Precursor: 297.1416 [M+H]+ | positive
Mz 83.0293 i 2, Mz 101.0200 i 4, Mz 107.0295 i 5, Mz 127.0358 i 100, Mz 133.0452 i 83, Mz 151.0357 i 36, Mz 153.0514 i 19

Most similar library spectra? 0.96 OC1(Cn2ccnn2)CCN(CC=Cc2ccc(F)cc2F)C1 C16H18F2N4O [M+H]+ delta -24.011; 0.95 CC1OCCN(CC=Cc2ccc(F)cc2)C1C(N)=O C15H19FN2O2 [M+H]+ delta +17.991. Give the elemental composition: C15H18F2N2O2. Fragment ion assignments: 153.0514 C9H7F2+, 151.0357 C9H5F2+, 133.0452 C9H6F+. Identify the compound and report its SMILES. NC(=O)C1(O)CCCN(CC=Cc2ccc(F)cc2F)C1. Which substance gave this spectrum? 1-[3-(2,4-difluorophenyl)prop-2-en-1-yl]-3-hydroxypiperidine-3-carboxamide. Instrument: Bruker timsTOF Pro 2. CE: 60 eV. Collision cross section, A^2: 170.8.
